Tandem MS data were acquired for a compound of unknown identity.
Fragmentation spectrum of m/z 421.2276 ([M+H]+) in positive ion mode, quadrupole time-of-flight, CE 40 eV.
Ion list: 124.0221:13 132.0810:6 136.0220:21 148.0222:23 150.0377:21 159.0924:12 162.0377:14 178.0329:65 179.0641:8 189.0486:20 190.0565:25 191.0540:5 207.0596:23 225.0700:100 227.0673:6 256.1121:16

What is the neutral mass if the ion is [M+H]+? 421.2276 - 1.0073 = 420.2203 Da.
Even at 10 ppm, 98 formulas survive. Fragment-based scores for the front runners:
C21H32N4O3S +1.9 ppm, 97%
C13H28N10O6 +2.4 ppm, 87%
C20H34ClFN2O4 +2.9 ppm, 51%
C21H32N4O3S (+1.9 ppm, RDBE 8) gives the best fit to the product ions.
Fragment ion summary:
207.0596 C10H11N2OS+, loss of C11H22N2O2
190.0565 C10H10N2S+, loss of C11H23N2O3
178.0329 C9H8NOS+, loss of C12H25N3O2
150.0377 C8H8NS+, loss of C13H25N3O3
148.0222 C8H6NS+, loss of C13H27N3O3
Spectrum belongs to N-(2-{bicyclo[2.2.1]heptan-2-yl}ethyl)-4-[2-(methylsulfamoyl)phenyl]piperazine-1-carboxamide (C21H32N4O3S); structure given as C1CN(c2ccccc2S(=O)(=O)NC)CCN1C(=O)NCCC1CC2CCC1C2.
